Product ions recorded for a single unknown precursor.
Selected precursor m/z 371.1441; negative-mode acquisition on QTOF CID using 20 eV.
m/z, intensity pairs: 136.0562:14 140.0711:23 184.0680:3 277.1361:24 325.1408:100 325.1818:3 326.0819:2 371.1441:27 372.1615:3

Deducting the [M+HCOO]- adduct from the precursor gives 371.1441 - 44.9982 = 326.1459 Da.
Mass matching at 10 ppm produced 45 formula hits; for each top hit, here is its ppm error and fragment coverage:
C16H23FN2O2S -1.6 ppm, 96%
C19H22N2OS +1.9 ppm, 97%
C11H26N4O3S2 +3.9 ppm, 97%
Both C16H23FN2O2S and C19H22N2OS account for the product ions equally. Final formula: C16H23FN2O2S (-1.6 ppm, RDBE 6).
The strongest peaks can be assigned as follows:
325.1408 C16H22FN2O2S-, loss of formic acid from the adduct (CH2O2)
277.1361 C15H18FN2O2-, loss of C2H6O2S
140.0711 C7H10NO2-, loss of C10H14FNO2S
136.0562 C8H7FN-, loss of C9H17NO4S
These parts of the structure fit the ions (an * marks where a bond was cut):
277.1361 *Cc1cc(F)ccc1CNC(=O)NCC1CCC(O)C1
140.0711 *C(=O)NCC1CCC(O)C1
136.0562 *Cc1cc(F)ccc1CN*
Note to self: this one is N(CC1CCC(O)C1)C(=O)NCc1ccc(F)cc1CSC, C16H23FN2O2S.
